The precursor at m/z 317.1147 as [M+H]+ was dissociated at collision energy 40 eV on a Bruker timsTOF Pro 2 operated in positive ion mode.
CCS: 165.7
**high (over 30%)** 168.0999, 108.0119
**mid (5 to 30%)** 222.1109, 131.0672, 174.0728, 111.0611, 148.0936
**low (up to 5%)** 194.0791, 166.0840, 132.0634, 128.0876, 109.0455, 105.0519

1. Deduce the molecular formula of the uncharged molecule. C11H19F3N2O3S
2. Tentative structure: CC1C(C(F)(F)F)CCCN1C(=O)CCNS(C)(=O)=O
